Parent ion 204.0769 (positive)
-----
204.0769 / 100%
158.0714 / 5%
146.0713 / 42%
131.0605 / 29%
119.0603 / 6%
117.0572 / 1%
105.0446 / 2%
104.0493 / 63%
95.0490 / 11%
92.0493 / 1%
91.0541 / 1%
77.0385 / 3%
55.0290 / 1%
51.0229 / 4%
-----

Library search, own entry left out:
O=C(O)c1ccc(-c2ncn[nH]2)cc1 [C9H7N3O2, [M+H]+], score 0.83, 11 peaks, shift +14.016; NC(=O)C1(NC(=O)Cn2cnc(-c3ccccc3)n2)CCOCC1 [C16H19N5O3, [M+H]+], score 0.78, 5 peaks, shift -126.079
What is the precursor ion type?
[M+H]+
Calc. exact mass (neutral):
203.0695
Possible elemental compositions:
C10H9N3O2 (+0.7 ppm), C5H12F3N3S (-3.8 ppm), C5H10ClN7 (+4.9 ppm); 5 CHNOPSFCl formulas within 5 ppm
Formula:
C10H9N3O2
Characteristic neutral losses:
CH2O2 (formic acid (or H2O + CO)) to 158.0714
Detected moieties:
carboxylic acid; benzene ring
Structure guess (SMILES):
O=C(O)Cn1cnc(-c2ccccc2)n1
Instrument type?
Orbitrap ID-X, MSn scans merged into one pseudo-MS2
Energy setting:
stepped or merged NCE 20/40/45/60
